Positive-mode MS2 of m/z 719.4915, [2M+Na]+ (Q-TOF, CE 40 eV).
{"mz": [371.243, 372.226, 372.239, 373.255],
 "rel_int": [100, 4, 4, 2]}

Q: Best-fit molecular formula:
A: C19H32N4O2
